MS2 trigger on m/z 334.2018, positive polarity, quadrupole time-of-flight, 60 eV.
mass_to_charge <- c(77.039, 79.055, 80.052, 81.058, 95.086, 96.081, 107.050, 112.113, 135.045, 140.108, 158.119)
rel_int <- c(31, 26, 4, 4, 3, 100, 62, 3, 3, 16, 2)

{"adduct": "[M+H]+", "formula": "C19H27NO4", "smiles": "CC(C)Oc1ccccc1CC(=O)N1CCCC(CCC(=O)O)C1"}
